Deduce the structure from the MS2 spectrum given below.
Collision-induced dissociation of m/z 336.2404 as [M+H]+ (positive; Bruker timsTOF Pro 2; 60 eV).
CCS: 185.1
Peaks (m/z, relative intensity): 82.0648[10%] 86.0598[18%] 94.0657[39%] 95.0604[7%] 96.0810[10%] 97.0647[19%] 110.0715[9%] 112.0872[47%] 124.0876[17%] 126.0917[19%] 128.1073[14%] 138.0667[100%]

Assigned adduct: [M+H]+. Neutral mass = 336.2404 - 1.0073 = 335.2331 Da.
With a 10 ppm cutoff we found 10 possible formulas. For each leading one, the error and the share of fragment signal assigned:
C17H29N5O2 +3.0 ppm, 100%
C12H30ClN9 +5.5 ppm, 77%
C12H27F2N9 -7.8 ppm, 68%
C22H29N3 -9.0 ppm, 51%
The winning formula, C17H29N5O2, shows a +3.0 ppm deviation and RDBE 6.
Annotated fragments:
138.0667 C6H8N3O+, loss of C11H22N2O
126.0917 C7H12NO+, loss of C10H18N4O
124.0876 C6H10N3+, loss of C11H20N2O2
112.0872 C5H10N3+, loss of C12H20N2O2
97.0647 C6H9O+, loss of C11H21N5O
94.0657 C6H8N+, loss of C11H22N4O2
86.0598 C4H8NO+, loss of C13H22N4O
Give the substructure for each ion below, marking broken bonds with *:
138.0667 *C(=O)Nc1cc(C)nn1C
126.0917 *CC1CC(OC)CN1C*
112.0872 *Nc1cc(C)nn1C
94.0657 *C(*)CN1CCCC1
Final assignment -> N-(1,3-dimethyl-1H-pyrazol-5-yl)-2-[(2S,4S)-4-methoxy-2-[(pyrrolidin-1-yl)methyl]pyrrolidin-1-yl]acetamide, C17H29N5O2, COC1CC(CN2CCCC2)N(CC(=O)Nc2cc(C)nn2C)C1
